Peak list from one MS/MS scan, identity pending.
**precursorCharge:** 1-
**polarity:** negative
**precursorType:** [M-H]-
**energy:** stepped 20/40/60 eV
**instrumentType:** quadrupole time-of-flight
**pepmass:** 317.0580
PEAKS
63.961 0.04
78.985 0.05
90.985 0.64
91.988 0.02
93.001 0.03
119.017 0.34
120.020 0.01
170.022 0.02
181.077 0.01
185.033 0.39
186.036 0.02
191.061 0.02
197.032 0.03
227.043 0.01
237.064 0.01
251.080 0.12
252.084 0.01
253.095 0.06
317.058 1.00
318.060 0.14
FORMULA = C13H13F3N2O2S
GROUPS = aniline nitrogen; nitrile; benzene ring; trifluoromethyl
SMILES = N#Cc1ccc(C(F)(F)F)c(NCC2CCCS2(=O)=O)c1
